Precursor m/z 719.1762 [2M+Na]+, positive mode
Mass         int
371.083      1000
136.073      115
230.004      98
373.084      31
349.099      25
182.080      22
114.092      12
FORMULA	C14H15F3N2O5
SMILES	C(=O)(c1ccc(C(F)(F)F)[nH]c1=O)N1CCCC1(COC)C(=O)O
INSTRUMENT	Bruker timsTOF Pro 2
COLLISION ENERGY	40 eV
CCS	252.3
